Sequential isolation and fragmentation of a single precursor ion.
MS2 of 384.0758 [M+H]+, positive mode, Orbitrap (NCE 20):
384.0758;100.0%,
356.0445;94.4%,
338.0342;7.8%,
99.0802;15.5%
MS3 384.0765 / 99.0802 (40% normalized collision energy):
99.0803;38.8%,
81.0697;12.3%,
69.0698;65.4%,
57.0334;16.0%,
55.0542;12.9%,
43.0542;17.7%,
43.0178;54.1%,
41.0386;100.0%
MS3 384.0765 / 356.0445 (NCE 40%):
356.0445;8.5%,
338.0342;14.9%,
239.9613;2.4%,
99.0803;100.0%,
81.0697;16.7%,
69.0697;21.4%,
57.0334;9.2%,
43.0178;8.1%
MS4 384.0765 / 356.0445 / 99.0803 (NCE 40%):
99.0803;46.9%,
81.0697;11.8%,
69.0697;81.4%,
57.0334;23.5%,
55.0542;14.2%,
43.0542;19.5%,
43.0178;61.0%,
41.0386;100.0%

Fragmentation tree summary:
C18H20Cl2NO4+, minus C12H9Cl2NO3 gives C6H11O+
C18H20Cl2NO4+, minus C2H4 gives C16H16Cl2NO4+, minus C10H5Cl2NO3 gives C6H11O+
FORMULA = C18H19Cl2NO4
SMILES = CCOC(=O)c1cn(CC2CCOCC2)c2cc(Cl)cc(Cl)c2c1=O
